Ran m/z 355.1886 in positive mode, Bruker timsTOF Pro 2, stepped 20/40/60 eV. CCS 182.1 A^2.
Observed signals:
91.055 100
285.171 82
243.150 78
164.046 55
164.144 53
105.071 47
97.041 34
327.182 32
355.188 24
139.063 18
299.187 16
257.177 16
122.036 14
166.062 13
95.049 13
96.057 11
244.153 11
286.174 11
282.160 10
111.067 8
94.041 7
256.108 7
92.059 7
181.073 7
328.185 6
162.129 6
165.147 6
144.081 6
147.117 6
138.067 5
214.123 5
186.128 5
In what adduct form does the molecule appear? [M+H]+
What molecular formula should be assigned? C18H22N6O2
SMILES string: Cc1nc(Cn2cc(C(=O)NCC(C)(C)Cc3ccccc3)nn2)no1
